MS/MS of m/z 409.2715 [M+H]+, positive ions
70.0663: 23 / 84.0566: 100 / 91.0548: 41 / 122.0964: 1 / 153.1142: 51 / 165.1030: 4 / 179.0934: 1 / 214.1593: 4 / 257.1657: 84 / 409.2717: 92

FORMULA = C23H32N6O
FRAGMENTS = 257.1657 C16H21N2O+; 153.1142 C7H13N4+; 84.0566 C3H6N3+
GROUPS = tertiary amine, urea, benzene ring, pyrrolidine
SMILES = c1ccc(CN2CC3CCC(NC(=O)N4CCCC4c4nncn4C)CC3C2)cc1
INSTRUMENT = Bruker timsTOF Pro 2
COLLISION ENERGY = stepped 20/40/60 eV
CCS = 192.8
